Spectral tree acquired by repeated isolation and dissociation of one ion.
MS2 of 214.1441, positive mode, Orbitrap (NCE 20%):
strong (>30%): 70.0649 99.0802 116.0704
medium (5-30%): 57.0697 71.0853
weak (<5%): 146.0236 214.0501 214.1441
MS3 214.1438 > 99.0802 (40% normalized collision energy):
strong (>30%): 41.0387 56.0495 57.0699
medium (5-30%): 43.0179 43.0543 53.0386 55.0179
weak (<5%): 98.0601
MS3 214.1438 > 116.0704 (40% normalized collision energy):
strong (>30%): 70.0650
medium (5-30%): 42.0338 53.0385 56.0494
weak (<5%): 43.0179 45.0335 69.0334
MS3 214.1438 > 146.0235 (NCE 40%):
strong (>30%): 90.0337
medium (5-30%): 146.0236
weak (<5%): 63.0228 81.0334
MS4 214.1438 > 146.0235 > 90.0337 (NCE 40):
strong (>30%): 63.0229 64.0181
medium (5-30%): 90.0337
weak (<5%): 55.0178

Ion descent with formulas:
C11H20NO3+ -(C5H9NO2)-> C6H11O+
C11H20NO3+ -(C6H10O)-> C5H10NO2+
Adduct: [M+H]+
Formula: C11H19NO3
Smiles: CC(C)(C)CC(=O)NC1(C(=O)O)CCC1
